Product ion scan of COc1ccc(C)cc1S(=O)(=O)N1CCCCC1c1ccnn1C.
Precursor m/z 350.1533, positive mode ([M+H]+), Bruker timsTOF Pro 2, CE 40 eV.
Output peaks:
#mass | Height
83.0614 | 58
91.0549 | 89
93.0705 | 61
137.0605 | 38
149.1080 | 32
150.1035 | 29
185.0275 | 100
268.1011 | 27
CCS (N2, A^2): 178.5
